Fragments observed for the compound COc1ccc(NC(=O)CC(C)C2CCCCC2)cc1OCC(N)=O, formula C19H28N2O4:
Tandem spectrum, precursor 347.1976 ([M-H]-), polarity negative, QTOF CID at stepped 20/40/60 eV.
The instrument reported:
274.149; 100 / 347.198; 78 "C19H27N2O4-" / 149.012; 36 / 332.175; 22 "C18H24N2O4-" / 290.176; 17 "C17H24NO3-" / 122.025; 13 / 121.017; 12 / 289.192; 9 "C17H25N2O2-" / 94.030; 7 / 195.077; 6 "C9H11N2O3-" / 207.041; 4 "C9H7N2O4-" / 246.149; 4 "C15H20NO2-" / 275.171; 3 / 287.176; 3 "C17H23N2O2-" / 315.171; 3 "C18H23N2O3-" / 180.054; 3 "C8H8N2O3-"
